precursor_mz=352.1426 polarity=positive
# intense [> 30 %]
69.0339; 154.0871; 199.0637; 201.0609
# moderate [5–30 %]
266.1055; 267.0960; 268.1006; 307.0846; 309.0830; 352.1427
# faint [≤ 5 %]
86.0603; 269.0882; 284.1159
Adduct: [M+H]+
Formula: C17H22ClN3O3
Smiles: CN(C)C(=O)c1cc(NC(=O)CCCNC(=O)C2CC2)ccc1Cl
Instrument: Bruker timsTOF Pro 2
Collision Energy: 20 eV
Ccs: 174.8
